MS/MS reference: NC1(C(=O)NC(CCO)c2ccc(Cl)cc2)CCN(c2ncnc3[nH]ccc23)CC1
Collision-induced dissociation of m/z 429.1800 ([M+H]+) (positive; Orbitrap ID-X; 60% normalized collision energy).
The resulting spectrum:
{"mz_values": [55.0541,70.0649,82.0649,98.0599,103.0541,125.0152,135.0665,139.0309,147.0665,151.0310,197.0825,199.0982,215.0934],
 "intensity_values": [52,28,123,999,59,592,744,385,154,31,27,54,146]}
